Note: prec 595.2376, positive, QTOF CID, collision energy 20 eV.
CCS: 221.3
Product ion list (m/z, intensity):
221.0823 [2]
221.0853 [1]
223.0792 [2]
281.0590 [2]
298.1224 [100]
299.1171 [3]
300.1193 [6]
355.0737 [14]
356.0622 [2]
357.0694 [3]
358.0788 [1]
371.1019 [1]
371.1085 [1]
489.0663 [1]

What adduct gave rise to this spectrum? [2M+H]+. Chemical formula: C13H19N3O3S.
